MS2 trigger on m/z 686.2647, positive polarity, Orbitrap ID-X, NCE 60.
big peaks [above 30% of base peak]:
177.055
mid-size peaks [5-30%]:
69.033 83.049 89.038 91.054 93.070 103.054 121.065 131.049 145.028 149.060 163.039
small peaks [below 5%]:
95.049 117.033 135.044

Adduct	[M+NH4]+
Formula	C31H40O16
Smiles	COc1ccc(C=CC(=O)OC2C(C)OC(OC3C=C(CO)C4C(OC5OC(CO)C(O)C(O)C5O)OC=CC34)C(O)C2O)cc1O
Name	Scropheanoside I
